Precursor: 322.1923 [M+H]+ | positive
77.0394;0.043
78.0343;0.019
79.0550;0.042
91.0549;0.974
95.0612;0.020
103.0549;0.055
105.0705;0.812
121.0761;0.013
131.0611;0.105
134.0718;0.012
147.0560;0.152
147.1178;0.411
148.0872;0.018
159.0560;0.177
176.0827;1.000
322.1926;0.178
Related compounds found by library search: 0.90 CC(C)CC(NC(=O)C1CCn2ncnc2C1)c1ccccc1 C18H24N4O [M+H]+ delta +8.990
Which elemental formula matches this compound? C20H23N3O
Q: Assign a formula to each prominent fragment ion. 176.0827 C9H10N3O+, 105.0705 C8H9+, 91.0549 C7H7+
Marker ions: 91.0549 = benzyl/tropylium; 77.0394 = phenyl
What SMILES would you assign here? CC(C)(C)C(NCc1cc(=O)n2ccccc2n1)c1ccccc1
Instrument: Bruker timsTOF Pro 2
CE: 20/40/60 eV combined
CCS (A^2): 178.7
